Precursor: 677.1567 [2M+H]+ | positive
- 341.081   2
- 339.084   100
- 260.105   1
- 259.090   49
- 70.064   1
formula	C15H18N2O3S2
smiles	CS(=O)(=O)Cc1c(C(=O)N2CCC(N)C2)sc2ccccc12
instrument	Bruker timsTOF Pro 2
collision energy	40 eV
ccs	247.5
